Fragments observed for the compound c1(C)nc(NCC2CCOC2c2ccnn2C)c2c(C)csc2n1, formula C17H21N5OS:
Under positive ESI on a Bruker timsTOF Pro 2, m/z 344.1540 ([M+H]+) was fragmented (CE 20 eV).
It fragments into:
153.1027: 54 | 165.1028: 9 | 180.0599: 4 | 192.0597: 68 | 194.0559: 4 | 344.1544: 100
